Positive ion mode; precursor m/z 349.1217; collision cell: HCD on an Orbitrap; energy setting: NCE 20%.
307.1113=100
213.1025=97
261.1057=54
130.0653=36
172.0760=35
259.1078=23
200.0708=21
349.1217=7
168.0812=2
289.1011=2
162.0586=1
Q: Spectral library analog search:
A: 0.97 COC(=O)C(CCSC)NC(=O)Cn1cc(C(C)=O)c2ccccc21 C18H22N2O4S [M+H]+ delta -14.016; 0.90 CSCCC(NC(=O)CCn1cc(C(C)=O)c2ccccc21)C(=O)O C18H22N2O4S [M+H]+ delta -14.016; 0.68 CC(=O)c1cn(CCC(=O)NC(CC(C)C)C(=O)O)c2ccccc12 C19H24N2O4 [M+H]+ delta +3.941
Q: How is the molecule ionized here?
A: [M+H]+
Q: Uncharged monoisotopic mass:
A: 348.1144
Q: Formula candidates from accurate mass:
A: C17H20N2O4S (+0.1 ppm), C15H22FO6P (+1.8 ppm), C14H18F2N2O6 (+3.2 ppm); 48 CHNOPSFCl formulas within 5 ppm
Q: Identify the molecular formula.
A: C17H20N2O4S
Q: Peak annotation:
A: 307.1113 C15H19N2O3S+; 261.1057 C14H17N2OS+; 259.1078 C14H15N2O3+; 213.1025 C13H13N2O+; 200.0708 C12H10NO2+; 172.0760 C11H10NO+; 130.0653 C9H8N+
Q: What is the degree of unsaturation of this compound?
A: 9
Q: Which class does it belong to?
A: Carboxylic acids and derivatives / Amino acids, peptides, and analogues
Q: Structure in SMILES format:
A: n1(CC(=O)NC(CCSC)C(=O)O)cc(C(C)=O)c2ccccc21
Q: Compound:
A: EiM08-11071
